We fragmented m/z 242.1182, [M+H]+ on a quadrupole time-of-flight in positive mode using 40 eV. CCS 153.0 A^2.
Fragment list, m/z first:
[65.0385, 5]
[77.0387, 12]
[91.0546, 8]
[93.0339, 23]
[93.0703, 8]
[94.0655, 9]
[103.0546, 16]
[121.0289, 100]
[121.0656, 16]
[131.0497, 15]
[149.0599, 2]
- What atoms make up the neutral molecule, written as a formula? C15H15NO2
- Give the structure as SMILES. CCOc1ccccc1C(=O)Nc1ccccc1
- Can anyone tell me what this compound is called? 2-ethoxy-N-phenylbenzamide
